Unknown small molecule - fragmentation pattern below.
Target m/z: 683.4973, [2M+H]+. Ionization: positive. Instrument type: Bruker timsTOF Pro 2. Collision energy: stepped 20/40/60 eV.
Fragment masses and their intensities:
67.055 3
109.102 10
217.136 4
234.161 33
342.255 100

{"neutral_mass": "341.2467", "formula": "C21H31N3O", "rdbe": "8", "smiles": "CCN1CCN(c2ccc(C(=O)NC(C)(C3CC3)C3CC3)cc2)CC1"}
